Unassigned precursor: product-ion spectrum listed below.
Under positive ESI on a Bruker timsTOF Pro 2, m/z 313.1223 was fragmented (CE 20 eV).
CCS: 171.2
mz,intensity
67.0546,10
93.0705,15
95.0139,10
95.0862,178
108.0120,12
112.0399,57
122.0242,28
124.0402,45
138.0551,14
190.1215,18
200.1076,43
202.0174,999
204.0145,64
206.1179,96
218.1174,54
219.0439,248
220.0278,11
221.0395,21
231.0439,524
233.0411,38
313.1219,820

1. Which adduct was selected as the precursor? [M+H]+
2. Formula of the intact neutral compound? C14H20N2O4S
3. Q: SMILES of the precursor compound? CS(=O)(=O)NCc1ccc(C(=O)NCC2CC=CCC2)o1
